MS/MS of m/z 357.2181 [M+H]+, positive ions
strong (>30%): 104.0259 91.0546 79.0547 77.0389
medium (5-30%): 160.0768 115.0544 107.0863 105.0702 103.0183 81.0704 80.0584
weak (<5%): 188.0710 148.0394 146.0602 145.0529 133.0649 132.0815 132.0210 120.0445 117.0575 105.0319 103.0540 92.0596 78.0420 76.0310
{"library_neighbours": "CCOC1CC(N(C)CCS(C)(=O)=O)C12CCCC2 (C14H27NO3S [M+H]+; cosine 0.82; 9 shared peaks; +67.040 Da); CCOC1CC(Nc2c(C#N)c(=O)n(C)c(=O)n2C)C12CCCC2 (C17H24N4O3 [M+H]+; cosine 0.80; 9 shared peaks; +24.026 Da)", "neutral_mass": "356.2100", "formula": "C21H28N2O3", "smiles": "C1CCC2(C1)C(NC(=O)c1ccc(C(=O)NC3CC3)cc1)CC2OCC", "instrument": "Bruker timsTOF Pro 2", "collision_energy": "60 eV", "ccs": "202.3"}
